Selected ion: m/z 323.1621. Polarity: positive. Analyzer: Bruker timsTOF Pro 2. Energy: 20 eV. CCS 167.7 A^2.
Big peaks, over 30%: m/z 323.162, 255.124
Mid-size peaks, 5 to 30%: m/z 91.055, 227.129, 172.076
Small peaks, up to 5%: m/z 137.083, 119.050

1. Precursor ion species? [M+H]+
2. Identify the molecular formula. C17H18N6O
3. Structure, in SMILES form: C1CN(C(=O)c2ccc(Cn3cccn3)cc2)Cc2nc(C)nn21
4. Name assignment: 1-[(4-{2-methyl-5H,6H,7H,8H-[1,2,4]triazolo[1,5-a]pyrazine-7-carbonyl}phenyl)methyl]-1H-pyrazole
